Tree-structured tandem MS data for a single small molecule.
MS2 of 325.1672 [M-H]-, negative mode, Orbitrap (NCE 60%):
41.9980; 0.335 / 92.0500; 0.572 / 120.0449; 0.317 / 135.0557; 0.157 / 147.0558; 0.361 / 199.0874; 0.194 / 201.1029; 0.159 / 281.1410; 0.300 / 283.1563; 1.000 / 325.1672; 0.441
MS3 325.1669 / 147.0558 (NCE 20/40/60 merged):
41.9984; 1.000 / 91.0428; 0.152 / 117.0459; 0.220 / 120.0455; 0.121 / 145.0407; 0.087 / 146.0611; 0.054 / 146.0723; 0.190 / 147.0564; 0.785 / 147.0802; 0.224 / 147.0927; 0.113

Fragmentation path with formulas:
C18H21N4O2-, minus C10H14N2O gives C8H7N2O-
Neutral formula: C18H22N4O2. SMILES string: N(C(C)=O)c1ccc(C(=O)N2CCCC(c3cnn(C)c3)C2)cc1.
